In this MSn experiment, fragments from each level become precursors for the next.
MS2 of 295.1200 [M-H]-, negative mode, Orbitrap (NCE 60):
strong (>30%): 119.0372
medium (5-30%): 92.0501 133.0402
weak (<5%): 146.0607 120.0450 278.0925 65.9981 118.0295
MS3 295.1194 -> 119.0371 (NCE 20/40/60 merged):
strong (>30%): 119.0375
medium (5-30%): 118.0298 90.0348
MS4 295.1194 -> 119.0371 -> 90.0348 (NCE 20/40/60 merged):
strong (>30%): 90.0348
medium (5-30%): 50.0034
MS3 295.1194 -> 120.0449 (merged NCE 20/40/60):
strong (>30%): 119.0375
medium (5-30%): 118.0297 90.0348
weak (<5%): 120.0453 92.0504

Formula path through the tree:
C16H15N4O2- -(C9H9N3O)-> C7H6NO-
Which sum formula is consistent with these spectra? C16H16N4O2
Proposed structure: Cc1cc(N=Nc2ccc3c(c2)CCC(=O)N3)c(N)cc1O
